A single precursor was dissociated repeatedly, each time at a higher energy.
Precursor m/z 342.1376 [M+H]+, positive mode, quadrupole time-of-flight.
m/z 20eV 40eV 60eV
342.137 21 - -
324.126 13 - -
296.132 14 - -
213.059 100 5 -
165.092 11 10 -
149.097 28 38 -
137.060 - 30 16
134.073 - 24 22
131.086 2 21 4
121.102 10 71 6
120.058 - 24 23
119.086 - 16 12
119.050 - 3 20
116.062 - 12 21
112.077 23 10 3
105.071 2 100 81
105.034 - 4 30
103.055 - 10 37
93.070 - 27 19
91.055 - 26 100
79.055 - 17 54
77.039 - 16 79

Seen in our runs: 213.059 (C10H13O3S+) tops the low-energy scan, 91.055 (C7H7+) tops the high-energy scan.
1. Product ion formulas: 324.126 C16H22NO4S+, 296.132 C15H22NO3S+, 213.059 C10H13O3S+, 149.097 C10H13O+, 134.073 C9H10O+, 131.086 C10H11+, 121.102 C9H13+, 120.058 C8H8O+
2. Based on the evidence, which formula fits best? C16H23NO5S
3. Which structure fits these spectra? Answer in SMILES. CCOc1ccc(S(=O)(=O)N2CCC(C(=O)O)CC2)c(C)c1C
4. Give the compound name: 1-(4-ethoxy-2,3-dimethylbenzenesulfonyl)piperidine-4-carboxylic acid
